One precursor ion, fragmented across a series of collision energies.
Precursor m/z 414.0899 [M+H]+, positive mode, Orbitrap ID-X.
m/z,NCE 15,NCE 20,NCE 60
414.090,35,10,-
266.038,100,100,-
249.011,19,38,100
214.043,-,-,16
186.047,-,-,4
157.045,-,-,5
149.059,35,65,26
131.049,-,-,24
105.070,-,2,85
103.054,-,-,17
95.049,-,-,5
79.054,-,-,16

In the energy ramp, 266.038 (C13H10ClFNO2+) starts as the base peak and 249.011 (C13H7ClFO2+) ends as it.
Give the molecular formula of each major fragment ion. 266.038 C13H10ClFNO2+, 249.011 C13H7ClFO2+, 149.059 C9H9O2+, 131.049 C9H7O+, 105.070 C8H9+, 103.054 C8H7+, 79.054 C6H7+
What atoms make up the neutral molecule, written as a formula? C22H17ClFNO4
Compound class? Benzenoids > Benzene and substituted derivatives > Benzoic acids and derivatives
What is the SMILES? CC(NC(=O)c1cc(Cl)ccc1Oc1ccc(F)cc1)c1ccc(C(=O)O)cc1
